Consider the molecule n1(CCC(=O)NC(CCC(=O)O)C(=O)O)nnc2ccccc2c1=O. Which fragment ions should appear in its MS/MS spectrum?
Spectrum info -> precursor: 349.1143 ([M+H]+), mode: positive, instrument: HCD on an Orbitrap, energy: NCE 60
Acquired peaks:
Major | 84.0440 [C4H6NO+]; 85.0280 [C4H5O2+]; 121.0280; 146.0597
Moderate | 55.0176 [C3H3O+]; 56.0492 [C3H6N+]; 57.0332 [C3H5O+]; 82.0284 [C4H4NO+]; 102.0546 [C4H8NO2+]; 110.0597 [C6H8NO+]; 130.0648; 132.0441
Minor | 54.0336 [C3H4N+]; 68.0491 [C4H6N+]; 95.0488; 105.0332
